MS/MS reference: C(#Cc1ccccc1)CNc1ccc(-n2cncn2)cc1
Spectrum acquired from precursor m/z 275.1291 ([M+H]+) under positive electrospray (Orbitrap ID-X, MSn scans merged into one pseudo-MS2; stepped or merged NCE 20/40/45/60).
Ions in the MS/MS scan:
- over 30%: 275.1291 [C17H15N4+] 160.0742 [C8H8N4+] 146.0711 [C8H8N3+] 133.0633 115.0541 [C9H7+] 106.0524
- 5 to 30%: 173.0821 [C9H9N4+] 132.0556 119.0603 118.0525 105.0446 91.0416 [C6H5N+] 90.0338 [C6H4N+] 89.0385 [C7H5+] 79.0415 63.0229 52.0307
- up to 5%: 117.0447 97.0521 65.0385
